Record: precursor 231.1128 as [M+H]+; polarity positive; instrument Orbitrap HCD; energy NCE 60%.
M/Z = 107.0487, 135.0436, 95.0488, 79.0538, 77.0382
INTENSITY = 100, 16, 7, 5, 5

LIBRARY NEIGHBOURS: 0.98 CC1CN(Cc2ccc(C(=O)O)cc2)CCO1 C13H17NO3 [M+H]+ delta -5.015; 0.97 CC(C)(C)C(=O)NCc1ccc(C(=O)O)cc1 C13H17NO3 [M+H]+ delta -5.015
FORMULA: C13H14N2O2
FRAGMENTS: 135.0436 C8H7O2+, 107.0487 C7H7O+, 95.0488 C6H7O+
SMILES: Cc1cc(C)n(Cc2ccc(C(=O)O)cc2)n1
